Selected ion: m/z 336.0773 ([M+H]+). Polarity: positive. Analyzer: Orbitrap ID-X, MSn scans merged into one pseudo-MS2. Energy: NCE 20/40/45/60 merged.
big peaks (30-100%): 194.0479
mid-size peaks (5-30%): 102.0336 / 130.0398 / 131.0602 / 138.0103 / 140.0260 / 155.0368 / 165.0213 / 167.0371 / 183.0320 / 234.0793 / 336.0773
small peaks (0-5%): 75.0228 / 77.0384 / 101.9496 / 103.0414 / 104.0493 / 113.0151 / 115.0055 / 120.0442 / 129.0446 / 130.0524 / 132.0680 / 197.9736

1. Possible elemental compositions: C15H15Cl2N5 (-1.3 ppm), C9H12F2N7O3P (-2.1 ppm), C8H19FN3O6PS (-4.8 ppm); 47 CHNOPSFCl formulas within 5 ppm
2. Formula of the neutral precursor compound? C15H15Cl2N5
3. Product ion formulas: 234.0793 C12H13ClN3+; 194.0479 C9H9ClN3+; 130.0398 C7H4N3+
4. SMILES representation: C(C1CN(c2nc(C)c(Cl)c(C)c2C#N)C1)n1cc(Cl)cn1
